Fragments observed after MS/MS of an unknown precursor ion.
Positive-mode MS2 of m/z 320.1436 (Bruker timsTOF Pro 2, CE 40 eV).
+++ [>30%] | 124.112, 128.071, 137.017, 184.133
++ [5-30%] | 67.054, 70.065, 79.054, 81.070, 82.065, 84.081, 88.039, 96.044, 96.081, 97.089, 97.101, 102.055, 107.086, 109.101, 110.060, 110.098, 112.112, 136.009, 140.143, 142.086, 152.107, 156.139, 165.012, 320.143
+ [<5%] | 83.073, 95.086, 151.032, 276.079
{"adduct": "[M+H]+", "neutral_mass": "319.1354", "precursor_ion": "C16H22N3O2S+", "fragments": "184.133 C10H18NO2+, 152.107 C9H14NO+, 137.017 C6H5N2S+, 124.112 C8H14N+, 110.098 C7H12N+", "formula": "C16H21N3O2S", "rdbe": "8", "groups": "amide; methoxy; pyridine; pyrrolidine; thiazole", "name": "2-(methoxymethyl)-2-propyl-1-{[1,3]thiazolo[4,5-c]pyridine-2-carbonyl}pyrrolidine", "smiles": "CCCC1(COC)CCCN1C(=O)c1nc2cnccc2s1"}
